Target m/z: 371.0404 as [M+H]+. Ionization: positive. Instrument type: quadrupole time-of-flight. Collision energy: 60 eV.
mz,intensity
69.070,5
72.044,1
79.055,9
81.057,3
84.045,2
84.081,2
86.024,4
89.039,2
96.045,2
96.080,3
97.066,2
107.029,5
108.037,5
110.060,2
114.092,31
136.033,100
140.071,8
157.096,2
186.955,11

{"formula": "C15H16BrFN2O3", "smiles": "O=C(NC1COc2cc(F)c(Br)cc21)N1C2CCC1COC2"}
